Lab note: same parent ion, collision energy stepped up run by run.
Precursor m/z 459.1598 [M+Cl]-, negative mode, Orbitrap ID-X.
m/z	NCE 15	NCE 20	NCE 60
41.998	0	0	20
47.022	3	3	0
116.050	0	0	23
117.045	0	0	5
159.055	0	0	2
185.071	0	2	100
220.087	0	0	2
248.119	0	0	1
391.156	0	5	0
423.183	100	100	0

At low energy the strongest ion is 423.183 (C26H23N4O2-), but at high energy 185.071 (C11H9N2O-) outgrows it.
fragments	423.183 C26H23N4O2-, 185.071 C11H9N2O-, 116.050 C8H6N-, 41.998 CNO-
formula	C26H24N4O2
name	N-[1H-benzimidazol-2-yl(phenyl)methyl]-1-(2-methoxyethyl)-1H-indole-2-carboxamide
smiles	c1cccc(C(NC(=O)c2cc3ccccc3n2CCOC)c2nc3ccccc3[nH]2)c1
